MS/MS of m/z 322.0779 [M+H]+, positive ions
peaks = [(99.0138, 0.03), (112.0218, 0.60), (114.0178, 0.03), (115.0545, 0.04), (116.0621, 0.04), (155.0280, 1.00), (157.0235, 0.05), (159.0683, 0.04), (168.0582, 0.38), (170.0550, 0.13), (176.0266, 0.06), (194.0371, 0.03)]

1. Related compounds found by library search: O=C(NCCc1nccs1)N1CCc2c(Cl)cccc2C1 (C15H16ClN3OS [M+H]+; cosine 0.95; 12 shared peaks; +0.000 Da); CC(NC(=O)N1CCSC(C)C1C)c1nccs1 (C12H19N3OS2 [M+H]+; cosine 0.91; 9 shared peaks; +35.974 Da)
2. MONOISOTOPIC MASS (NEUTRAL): 321.0703
3. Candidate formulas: C15H16ClN3OS (+1.1 ppm), C13H15N5OS2 (-3.7 ppm), C10H10F3N5O4 (+6.6 ppm); 71 CHNOPSFCl formulas within 10 ppm
4. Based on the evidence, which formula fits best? C15H16ClN3OS
5. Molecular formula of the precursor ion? C15H17ClN3OS+
6. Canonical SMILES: O=C(NCCc1nccs1)N1CCc2cc(Cl)ccc2C1
7. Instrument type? Bruker timsTOF Pro 2
8. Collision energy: stepped 20/40/60 eV
9. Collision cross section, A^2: 176.7
